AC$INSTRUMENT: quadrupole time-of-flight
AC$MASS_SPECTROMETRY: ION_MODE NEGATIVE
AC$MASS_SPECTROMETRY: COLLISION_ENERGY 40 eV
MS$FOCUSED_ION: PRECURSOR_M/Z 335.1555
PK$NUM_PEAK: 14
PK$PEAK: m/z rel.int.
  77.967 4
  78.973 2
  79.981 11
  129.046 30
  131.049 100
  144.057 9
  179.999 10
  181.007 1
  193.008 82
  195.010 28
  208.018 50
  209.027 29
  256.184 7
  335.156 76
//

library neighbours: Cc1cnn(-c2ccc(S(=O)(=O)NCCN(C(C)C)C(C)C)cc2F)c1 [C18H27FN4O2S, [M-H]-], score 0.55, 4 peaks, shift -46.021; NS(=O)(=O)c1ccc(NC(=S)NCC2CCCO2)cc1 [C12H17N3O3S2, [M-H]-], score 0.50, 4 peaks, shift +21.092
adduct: [M-H]-
neutral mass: 336.1620
candidate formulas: C16H30ClO3P (+2.0 ppm), C16H24N4O2S (+2.3 ppm), C13H28N4O2S2 (-7.7 ppm); 43 CHNOPSFCl formulas within 10 ppm
formula: C16H24N4O2S
smiles: CC1CC(C)CN(CCNc2ccc(S(N)(=O)=O)cc2C#N)C1
